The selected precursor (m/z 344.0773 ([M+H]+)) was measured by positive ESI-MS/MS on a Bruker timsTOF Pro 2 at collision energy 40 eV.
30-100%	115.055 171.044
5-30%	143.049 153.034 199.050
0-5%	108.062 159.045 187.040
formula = C15H15F2NO4S
smiles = CCN(CC(F)F)S(=O)(=O)c1cccc2c(C(=O)O)cccc12
name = 5-[(2,2-difluoroethyl)(ethyl)sulfamoyl]naphthalene-1-carboxylic acid
